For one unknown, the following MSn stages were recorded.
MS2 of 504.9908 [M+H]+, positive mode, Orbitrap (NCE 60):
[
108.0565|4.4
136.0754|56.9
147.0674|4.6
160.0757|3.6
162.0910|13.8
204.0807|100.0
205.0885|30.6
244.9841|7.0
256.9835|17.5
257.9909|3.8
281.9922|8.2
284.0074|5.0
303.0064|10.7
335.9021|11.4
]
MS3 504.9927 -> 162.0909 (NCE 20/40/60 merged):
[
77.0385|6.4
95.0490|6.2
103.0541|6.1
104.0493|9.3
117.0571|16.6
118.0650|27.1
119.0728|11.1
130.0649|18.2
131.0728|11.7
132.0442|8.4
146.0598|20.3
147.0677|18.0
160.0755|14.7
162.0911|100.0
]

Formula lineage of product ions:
C22H20Br2FN2O+ -(C12H8Br2FN)-> C10H12NO+
Elemental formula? C22H19Br2FN2O
Structure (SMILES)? c1cc(NCC(F)Cn2c3ccc(Br)cc3c3cc(Br)ccc32)cc(OC)c1
Name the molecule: P7C3-A20
